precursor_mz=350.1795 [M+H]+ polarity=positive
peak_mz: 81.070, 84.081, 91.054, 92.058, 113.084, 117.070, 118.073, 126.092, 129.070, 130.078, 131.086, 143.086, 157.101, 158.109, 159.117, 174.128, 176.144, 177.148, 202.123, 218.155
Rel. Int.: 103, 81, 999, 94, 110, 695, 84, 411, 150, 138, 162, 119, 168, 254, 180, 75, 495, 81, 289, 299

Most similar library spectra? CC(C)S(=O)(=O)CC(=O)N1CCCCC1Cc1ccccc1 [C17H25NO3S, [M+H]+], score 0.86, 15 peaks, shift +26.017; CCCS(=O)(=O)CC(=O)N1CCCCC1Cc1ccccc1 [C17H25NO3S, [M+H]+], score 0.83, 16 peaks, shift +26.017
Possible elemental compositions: C12H27N7OS2 (+1.1 ppm), C19H27NO3S (+3.0 ppm), C19H24FNO4 (+9.4 ppm); 36 CHNOPSFCl formulas within 10 ppm
What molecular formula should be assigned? C19H27NO3S
Sum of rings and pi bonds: 7
Predicted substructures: amide, sulfone, benzene ring, piperidine
What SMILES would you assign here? O=C(CS(=O)(=O)C1CCCC1)N1CCCCC1Cc1ccccc1
Instrument: Bruker timsTOF Pro 2
Energy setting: 40 eV
CCS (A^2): 178.3
